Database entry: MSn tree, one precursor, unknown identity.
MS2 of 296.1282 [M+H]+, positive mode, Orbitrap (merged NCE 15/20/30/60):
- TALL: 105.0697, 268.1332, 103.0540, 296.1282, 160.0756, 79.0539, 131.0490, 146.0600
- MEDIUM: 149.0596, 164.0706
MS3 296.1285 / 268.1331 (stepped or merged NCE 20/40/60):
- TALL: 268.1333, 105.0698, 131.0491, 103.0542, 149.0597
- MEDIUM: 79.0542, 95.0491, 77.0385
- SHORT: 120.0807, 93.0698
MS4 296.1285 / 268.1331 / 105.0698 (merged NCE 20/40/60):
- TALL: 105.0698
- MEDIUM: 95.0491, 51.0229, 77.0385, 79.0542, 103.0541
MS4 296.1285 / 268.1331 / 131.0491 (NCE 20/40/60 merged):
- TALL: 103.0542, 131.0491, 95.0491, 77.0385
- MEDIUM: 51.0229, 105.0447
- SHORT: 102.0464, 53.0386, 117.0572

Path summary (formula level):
C18H18NO3+, minus CO gives C17H18NO2+, minus C9H9NO2 gives C8H9+
C18H18NO3+, minus CO gives C17H18NO2+, minus C8H11NO gives C9H7O+
Neutral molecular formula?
C18H17NO3
SMILES:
O=C(O)c1ccc(CCNC(=O)C2Cc3ccccc32)cc1
